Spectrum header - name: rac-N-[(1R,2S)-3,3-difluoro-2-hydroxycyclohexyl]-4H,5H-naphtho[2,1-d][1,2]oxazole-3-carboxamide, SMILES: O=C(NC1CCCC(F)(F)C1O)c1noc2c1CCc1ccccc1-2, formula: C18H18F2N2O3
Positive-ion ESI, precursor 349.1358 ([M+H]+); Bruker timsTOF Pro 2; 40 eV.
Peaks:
97.0456, int 0.120; 115.0553, int 0.448; 117.0522, int 0.062; 117.0706, int 0.076; 127.0550, int 0.267; 129.0705, int 0.042; 142.0660, int 0.258; 143.0500, int 0.373; 144.0818, int 0.076; 145.0656, int 0.227; 154.0657, int 0.080; 170.0607, int 1.000; 171.0447, int 0.044; 172.0765, int 0.189; 197.0716, int 0.183; 198.0555, int 0.968
Collision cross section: 180.1
